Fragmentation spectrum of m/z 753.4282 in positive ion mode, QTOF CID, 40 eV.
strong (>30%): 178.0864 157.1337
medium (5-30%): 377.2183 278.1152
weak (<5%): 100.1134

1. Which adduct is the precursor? [2M+H]+
2. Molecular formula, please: C19H28N4O4
3. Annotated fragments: 377.2183 C19H29N4O4+; 178.0864 C10H12NO2+; 157.1337 C8H17N2O+
4. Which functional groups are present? amide; urea; benzene ring
5. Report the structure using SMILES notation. CNC(=O)COc1ccc(CNC(=O)NCC(=O)NC2CCCCC2)cc1
